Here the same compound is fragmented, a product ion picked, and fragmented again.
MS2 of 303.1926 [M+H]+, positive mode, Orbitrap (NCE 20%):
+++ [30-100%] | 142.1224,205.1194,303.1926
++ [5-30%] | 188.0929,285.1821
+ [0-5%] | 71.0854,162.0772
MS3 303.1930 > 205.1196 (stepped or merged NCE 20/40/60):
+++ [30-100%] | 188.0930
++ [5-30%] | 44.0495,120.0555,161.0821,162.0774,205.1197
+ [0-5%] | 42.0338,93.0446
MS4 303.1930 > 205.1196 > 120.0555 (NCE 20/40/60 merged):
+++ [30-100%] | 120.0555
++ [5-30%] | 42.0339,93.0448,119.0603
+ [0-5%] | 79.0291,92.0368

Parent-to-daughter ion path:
C15H23N6O+ -(C6H10O)-> C9H13N6+ -(C3H7N3)-> C6H6N3+
formula: C15H22N6O
smiles: CCC(CC)C(=O)NCCNc1ccc(-n2cccn2)nn1
